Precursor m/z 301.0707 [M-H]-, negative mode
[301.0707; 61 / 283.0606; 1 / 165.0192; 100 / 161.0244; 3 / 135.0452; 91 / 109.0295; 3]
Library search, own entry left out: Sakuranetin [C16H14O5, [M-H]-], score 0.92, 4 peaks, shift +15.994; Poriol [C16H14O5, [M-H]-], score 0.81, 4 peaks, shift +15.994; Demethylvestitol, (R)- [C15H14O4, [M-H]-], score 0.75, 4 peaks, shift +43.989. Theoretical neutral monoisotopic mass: 302.0790. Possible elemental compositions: C13H6N10 (+0.9 ppm), C11H21Cl2FN2S (-2.2 ppm), C16H14O6 (-3.5 ppm), C12H10F4N4O (-3.6 ppm); 27 CHNOPSFCl formulas within 5 ppm. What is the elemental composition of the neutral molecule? C16H14O6. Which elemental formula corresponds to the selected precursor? C16H13O6-. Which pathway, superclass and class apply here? Shikimates and Phenylpropanoids > Flavonoids. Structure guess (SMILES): COc1cc(O)c2c(c1)OC(c1cc(O)cc(O)c1)CC2=O. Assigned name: Blumeatin. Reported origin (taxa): Vitex agnus-castus, Dodonaea viscosa. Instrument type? Orbitrap ID-X. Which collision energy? NCE 20.
